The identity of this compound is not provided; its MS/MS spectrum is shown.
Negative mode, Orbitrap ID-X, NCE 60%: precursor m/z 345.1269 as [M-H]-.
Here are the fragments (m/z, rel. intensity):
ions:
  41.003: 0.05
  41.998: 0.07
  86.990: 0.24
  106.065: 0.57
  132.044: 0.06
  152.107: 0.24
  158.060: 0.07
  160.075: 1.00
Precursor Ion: C18H21N2O3S-
Diagnostic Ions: 41.998 = cyanate
Formula: C18H22N2O3S
Rdbe: 9
Smiles: c1(C)ccc(N=C2SC(CC(=O)O)C(=O)N2C2CCCCC2)cc1
